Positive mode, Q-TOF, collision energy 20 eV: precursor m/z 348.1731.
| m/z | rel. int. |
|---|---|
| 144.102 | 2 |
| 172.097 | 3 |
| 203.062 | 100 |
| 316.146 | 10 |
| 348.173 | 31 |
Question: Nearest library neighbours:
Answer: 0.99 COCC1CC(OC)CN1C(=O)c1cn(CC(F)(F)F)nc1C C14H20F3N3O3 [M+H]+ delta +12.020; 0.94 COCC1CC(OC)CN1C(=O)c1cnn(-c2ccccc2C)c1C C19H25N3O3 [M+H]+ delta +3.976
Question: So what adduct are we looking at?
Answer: [M+H]+
Question: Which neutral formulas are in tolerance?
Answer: C11H22FN9OS (+1.8 ppm), C18H22FN3O3 (+3.8 ppm), C18H22F5N (-4.1 ppm); 52 CHNOPSFCl formulas within 10 ppm
Question: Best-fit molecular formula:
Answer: C18H22FN3O3
Question: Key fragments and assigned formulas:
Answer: 316.146 C17H19FN3O2+, 203.062 C11H8FN2O+, 172.097 C8H14NO3+
Question: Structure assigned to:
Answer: 1-(4-fluorophenyl)-4-[(2S,4S)-4-methoxy-2-(methoxymethyl)pyrrolidine-1-carbonyl]-5-methyl-1H-pyrazole
Question: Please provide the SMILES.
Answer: c1(C(=O)N2CC(OC)CC2COC)cnn(-c2ccc(F)cc2)c1C
